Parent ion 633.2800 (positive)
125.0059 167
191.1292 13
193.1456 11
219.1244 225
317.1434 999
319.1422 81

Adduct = [2M+H]+
Formula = C16H20N4OS
Fragments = 317.1434 C16H21N4OS+; 219.1244 C11H15N4O+; 125.0059 C6H5OS+
Groups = amide; piperidine; thiophene
Smiles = Cc1ccc(C(=O)N2CCC(c3nnc4n3CCC4)CC2)s1
Instrument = Bruker timsTOF Pro 2
Collision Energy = stepped 20/40/60 eV
Ccs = 239.7
